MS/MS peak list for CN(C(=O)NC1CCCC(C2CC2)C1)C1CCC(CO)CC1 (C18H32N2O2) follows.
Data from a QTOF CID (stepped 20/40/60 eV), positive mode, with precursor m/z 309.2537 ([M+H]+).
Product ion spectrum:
m/z,Relative intensity,Ion
67.054,0.06,C5H7+
75.055,0.03,C2H7N2O+
79.054,0.03,C6H7+
81.070,0.07,C6H9+
93.070,0.03,C7H9+
95.086,0.33,C7H11+
144.139,1.00,C8H18NO+
197.166,0.04,C11H21N2O+
309.254,0.28,C18H33N2O2+
